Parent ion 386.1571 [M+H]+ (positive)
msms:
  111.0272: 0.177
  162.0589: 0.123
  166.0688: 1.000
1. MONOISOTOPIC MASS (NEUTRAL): 385.1494
2. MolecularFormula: C17H27N3O3S2
3. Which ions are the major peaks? 166.0688 C9H12NS+, 162.0589 C6H12NO2S+, 111.0272 C6H7S+
4. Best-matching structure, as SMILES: CCc1nc2c(s1)C(N(C)C(=O)CN(C)C1CCS(=O)(=O)C1)CCC2
5. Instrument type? Bruker timsTOF Pro 2
6. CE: 40 eV
7. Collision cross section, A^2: 193.7
